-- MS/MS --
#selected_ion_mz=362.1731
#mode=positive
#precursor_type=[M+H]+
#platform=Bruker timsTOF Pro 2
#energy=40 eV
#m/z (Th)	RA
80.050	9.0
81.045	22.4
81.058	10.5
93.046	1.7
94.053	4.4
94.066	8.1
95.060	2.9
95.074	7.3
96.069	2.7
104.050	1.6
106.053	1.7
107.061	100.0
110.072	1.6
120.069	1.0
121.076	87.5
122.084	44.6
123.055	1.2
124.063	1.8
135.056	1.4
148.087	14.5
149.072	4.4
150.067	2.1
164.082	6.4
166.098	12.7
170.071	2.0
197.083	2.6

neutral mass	361.1651
formula	C19H19N7O
groups	amide, benzene ring, imidazole, pyrazole
smiles	Cn1cncc1C1CC1C(=O)Nc1n[nH]c2c1c(-c1ccccc1)nn2C
